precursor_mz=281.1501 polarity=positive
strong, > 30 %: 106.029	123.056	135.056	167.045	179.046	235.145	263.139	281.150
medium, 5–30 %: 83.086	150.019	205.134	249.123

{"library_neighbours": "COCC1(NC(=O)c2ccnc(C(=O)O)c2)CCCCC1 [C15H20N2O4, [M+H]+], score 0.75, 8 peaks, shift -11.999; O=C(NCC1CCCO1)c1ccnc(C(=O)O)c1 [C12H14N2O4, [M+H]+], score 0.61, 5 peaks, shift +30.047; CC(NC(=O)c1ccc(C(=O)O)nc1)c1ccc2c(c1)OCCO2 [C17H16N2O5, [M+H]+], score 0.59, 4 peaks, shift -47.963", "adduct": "[M+H]+", "formula": "C14H20N2O4", "precursor_ion": "C14H21N2O4+", "neutral_losses": "H2O (water) to 263.139, CH2O2 (formic acid (or H2O + CO)) to 235.145", "rdbe": "6", "smiles": "COC(CNC(=O)c1ccnc(C(=O)O)c1)C(C)(C)C", "instrument": "Bruker timsTOF Pro 2", "collision_energy": "20 eV", "ccs": "173.2"}
